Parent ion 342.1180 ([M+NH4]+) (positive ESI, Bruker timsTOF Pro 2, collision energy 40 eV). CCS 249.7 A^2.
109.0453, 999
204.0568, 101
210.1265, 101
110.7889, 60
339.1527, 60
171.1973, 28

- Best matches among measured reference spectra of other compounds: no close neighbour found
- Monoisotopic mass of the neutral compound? 324.0832
- Which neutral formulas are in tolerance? C9H17N4O7P (+2.1 ppm), C16H17FO4S (+3.1 ppm), C12H10F6N4 (+9.9 ppm); 77 CHNOPSFCl formulas within 10 ppm
- Elemental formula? C16H17FO4S
- How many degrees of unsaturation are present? 8
- Annotated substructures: sulfone; methoxy; benzene ring; aryl fluoride
- Write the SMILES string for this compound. COc1cc(C)c(S(=O)(=O)Cc2ccccc2F)cc1OC
